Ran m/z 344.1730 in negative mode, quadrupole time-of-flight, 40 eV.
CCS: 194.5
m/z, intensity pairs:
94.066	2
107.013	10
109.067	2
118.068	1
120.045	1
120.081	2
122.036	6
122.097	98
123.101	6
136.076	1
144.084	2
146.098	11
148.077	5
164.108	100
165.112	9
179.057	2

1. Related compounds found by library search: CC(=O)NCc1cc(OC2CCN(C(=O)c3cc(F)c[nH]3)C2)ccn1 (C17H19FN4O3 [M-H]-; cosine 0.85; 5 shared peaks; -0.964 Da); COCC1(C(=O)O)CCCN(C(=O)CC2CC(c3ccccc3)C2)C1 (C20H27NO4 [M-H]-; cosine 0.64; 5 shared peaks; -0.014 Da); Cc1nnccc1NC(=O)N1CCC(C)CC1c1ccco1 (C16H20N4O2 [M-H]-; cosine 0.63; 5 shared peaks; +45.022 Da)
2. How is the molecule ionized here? [M-H]-
3. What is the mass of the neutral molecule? 345.1801
4. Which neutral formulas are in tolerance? C17H23N5O3 (+0.5 ppm), C16H27NO7 (+4.4 ppm), C11H25F2N5O5 (-6.1 ppm); 37 CHNOPSFCl formulas within 10 ppm
5. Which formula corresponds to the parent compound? C17H23N5O3
6. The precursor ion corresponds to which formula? C17H22N5O3-
7. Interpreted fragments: 164.108 C10H14NO-; 146.098 C10H12N-; 122.097 C8H12N-
8. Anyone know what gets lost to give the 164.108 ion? C7H8N4O2
9. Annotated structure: C1(c2ccc(C)o2)CCCCN1C(=O)Nc1cnn(CC(=O)NC)c1
